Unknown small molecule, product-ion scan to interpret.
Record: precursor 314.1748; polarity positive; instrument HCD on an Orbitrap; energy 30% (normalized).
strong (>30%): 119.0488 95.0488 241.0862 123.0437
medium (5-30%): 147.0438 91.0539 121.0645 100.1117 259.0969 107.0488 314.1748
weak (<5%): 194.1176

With [M+H]+ as the ion type, we get M = 314.1748 - 1.0073 = 313.1675.
Mass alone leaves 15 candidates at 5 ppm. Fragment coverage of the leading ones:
C19H23NO3 -0.9 ppm, 97%
C14H24ClN5O +1.9 ppm, 84%
C13H24N5O2P +2.4 ppm, 84%
C12H23N7OS -3.1 ppm, 86%
C16H24FNO4 -4.5 ppm, 93%
In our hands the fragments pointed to C19H23NO3: -0.9 ppm, RDBE 9.
My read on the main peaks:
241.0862 C15H13O3+, loss of diethylamine (C4H11N)
194.1176 C11H16NO2+, loss of C8H8O
147.0438 C9H7O2+, loss of C10H17NO
123.0437 C7H7O2+, loss of C12H17NO
121.0645 C8H9O+, loss of C11H15NO2
119.0488 C8H7O+, loss of C11H17NO2
107.0488 C7H7O+, loss of C12H17NO2
95.0488 C6H7O+, loss of C13H17NO2
91.0539 C7H7+, loss of C12H17NO3
Fragment-to-structure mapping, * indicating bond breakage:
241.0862 *C(=O)c1ccccc1OCCOc1ccccc1
194.1176 *Oc1ccccc1C(=O)N(CC)CC
147.0438 *CCOc1ccccc1C(*)=O
123.0437 *Oc1ccccc1C(*)=O
Our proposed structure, CCN(CC)C(=O)c1ccccc1OCCOc1ccccc1, matches the formula C19H23NO3.
